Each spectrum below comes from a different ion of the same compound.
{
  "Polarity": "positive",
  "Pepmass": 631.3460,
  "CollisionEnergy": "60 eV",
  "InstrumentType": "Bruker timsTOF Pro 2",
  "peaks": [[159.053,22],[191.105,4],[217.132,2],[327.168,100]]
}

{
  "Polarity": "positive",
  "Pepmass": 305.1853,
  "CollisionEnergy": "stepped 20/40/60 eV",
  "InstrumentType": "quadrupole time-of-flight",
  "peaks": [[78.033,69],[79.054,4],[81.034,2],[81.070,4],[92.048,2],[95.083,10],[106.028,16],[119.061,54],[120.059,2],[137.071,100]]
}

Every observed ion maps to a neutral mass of 304.1784 from 631.3460 as [2M+Na]+, 304.1780 from 305.1853 as [M+H]+.
{"formula": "C17H24N2O3", "fragments": "from the [2M+Na]+ precursor, 327.168 C17H24N2NaO3+, 191.105 C10H16NaO2+, 159.053 C7H8N2NaO+", "smiles": "CCOC(=O)CC1(N(C)C(=O)c2ccccn2)CCCCC1"}
